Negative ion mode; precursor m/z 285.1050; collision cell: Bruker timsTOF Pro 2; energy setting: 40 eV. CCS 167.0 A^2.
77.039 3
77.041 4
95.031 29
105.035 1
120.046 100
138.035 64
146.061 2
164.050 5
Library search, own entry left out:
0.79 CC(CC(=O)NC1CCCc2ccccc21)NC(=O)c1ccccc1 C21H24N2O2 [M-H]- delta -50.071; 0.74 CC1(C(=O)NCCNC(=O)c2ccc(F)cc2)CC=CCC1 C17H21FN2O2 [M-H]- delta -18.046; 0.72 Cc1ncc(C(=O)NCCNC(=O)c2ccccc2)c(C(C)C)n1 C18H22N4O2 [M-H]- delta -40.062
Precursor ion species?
[M-H]-
Mass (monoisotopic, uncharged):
286.1118
Provide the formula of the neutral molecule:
C16H15FN2O2
So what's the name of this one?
N-{2-[(4-fluorophenyl)formamido]ethyl}benzamide
Any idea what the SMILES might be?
O=C(NCCNC(=O)c1ccc(F)cc1)c1ccccc1
